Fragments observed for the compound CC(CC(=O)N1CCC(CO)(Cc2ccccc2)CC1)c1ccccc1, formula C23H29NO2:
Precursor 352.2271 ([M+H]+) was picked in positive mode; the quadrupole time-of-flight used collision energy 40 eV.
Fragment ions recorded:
ms2 = [
    (77.0393,3),
    (79.0548,4),
    (91.0547,32),
    (96.0814,6),
    (97.0889,3),
    (103.0543,3),
    (105.0703,100),
    (117.0704,5),
    (119.0863,3),
    (129.0700,5),
    (131.0859,3),
    (143.0862,3),
    (146.0971,5),
    (188.1437,47),
    (206.1544,99)
]
Ion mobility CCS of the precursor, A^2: 186.9
